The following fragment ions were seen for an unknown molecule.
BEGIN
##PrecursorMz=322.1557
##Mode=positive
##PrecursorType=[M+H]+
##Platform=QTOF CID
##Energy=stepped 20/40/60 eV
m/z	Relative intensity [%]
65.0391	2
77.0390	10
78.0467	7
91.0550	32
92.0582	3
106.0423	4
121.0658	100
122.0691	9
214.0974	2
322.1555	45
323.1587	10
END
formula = C19H19N3O2
smiles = COc1cccc(CNc2nccn(-c3cccc(C)c3)c2=O)c1
